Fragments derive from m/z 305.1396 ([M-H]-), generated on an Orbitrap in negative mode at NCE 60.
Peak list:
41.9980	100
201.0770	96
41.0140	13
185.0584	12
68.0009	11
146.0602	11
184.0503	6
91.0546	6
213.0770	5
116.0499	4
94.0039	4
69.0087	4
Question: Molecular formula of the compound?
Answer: C18H18N4O
Question: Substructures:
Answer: aniline nitrogen; benzene ring
Question: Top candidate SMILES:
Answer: O=c1nc(NCCc2ccccc2)[nH]nc1Cc1ccccc1
Question: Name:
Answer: 6-benzyl-3-(phenethylamino)-1,2,4-triazin-5(4H)-one
